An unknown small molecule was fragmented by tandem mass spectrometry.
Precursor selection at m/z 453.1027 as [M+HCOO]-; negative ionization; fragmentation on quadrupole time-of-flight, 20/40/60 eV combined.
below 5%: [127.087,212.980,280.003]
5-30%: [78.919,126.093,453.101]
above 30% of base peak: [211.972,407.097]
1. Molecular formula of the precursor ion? C20H26BrN2O5-
2. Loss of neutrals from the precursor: CH2O2 (formic acid from the adduct) to 407.097
3. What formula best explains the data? C19H25BrN2O3
4. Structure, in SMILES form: CC(CC(=O)N1CCOc2c(Br)cccc21)NC(=O)C1CCCCC1
